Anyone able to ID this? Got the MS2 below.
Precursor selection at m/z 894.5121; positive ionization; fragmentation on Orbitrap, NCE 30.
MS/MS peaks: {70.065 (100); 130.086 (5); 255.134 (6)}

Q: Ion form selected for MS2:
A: [M+H]+
Q: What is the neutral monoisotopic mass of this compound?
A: 893.5051
Q: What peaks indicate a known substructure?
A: 70.065 = pyrrolinium (proline/pyrrolidine immonium)
Q: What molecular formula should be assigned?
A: C50H67N7O8
Q: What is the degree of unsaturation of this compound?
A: 21
Q: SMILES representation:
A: COC(=O)NC(C(=O)N1CCCC1C(=O)Nc1ccc(C2CCC(c3ccc(NC(=O)C4CCCN4C(=O)C(NC(=O)OC)C(C)C)cc3)N2c2ccc(C(C)(C)C)cc2)cc1)C(C)C
Q: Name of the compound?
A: Ombitasvir
